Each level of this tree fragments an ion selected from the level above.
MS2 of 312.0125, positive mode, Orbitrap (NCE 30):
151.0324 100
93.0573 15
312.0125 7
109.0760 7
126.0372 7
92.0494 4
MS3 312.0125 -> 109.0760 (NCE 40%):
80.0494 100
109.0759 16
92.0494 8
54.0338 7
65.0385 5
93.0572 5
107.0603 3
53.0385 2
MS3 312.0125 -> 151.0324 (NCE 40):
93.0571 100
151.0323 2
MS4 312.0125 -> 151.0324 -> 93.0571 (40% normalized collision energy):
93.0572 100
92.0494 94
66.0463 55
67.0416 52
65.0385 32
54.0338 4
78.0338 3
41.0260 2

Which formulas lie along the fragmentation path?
C13H12Cl2N3S+ -(C6H5Cl2N)-> C7H7N2S+ -(CNS)-> C6H7N+
Which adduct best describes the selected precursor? [M+H]+
Elemental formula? C13H11Cl2N3S
Suggested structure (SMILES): c1ccncc1CN=C(S)Nc1ccc(Cl)c(Cl)c1
